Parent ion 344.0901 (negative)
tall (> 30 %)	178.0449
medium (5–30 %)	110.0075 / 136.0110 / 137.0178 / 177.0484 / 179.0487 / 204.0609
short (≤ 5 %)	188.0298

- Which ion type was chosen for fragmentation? [M-H]-
- Assigned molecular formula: C17H19N3OS2
- Fragment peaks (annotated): 204.0609 C10H10N3S-; 178.0449 C8H8N3S-; 177.0484 C9H9N2S-
- Structural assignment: Cc1nc(NCCS(=O)Cc2ccccc2)c2c(C)csc2n1
- MS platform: Bruker timsTOF Pro 2
- Which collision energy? 60 eV
- CCS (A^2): 179.7
